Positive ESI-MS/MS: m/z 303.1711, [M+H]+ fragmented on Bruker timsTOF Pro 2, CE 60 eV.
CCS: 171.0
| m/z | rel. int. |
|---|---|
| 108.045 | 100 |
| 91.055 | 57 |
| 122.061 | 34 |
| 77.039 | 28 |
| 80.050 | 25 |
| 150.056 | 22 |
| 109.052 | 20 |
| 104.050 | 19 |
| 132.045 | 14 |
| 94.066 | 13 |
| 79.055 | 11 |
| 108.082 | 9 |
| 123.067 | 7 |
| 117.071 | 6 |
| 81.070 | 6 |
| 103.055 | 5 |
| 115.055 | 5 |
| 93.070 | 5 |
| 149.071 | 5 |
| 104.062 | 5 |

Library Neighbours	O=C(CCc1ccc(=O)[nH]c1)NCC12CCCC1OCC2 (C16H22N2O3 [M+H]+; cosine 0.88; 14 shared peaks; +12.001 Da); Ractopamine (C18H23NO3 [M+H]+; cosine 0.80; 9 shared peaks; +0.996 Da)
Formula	C17H22N2O3
Smiles	O=C(CCc1ccc(=O)[nH]c1)NCC12CC1COC21CCC1
